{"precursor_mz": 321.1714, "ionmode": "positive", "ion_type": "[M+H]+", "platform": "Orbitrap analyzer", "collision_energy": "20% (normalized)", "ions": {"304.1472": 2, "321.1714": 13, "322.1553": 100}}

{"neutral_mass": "320.1637", "formula": "C19H20N4O", "precursor_ion": "C19H21N4O+", "groups": "amide, secondary amine, benzene ring, piperidine, pyrazole", "smiles": "c1cc(C2CCCNC2)ccc1-n1cc2cccc(C(N)=O)c2n1", "name": "Niraparib"}
